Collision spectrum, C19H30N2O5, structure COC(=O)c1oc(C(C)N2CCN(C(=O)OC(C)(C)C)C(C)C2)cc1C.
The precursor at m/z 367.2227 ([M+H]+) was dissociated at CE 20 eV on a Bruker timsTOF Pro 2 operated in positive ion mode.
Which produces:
HIGH: m/z 167.071 [C9H11O3+]
MID: m/z 101.108 [C5H13N2+],145.098 [C6H13N2O2+]
LOW: m/z 267.170 [C14H23N2O3+],311.161 [C15H23N2O5+]
Collision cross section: 196.7
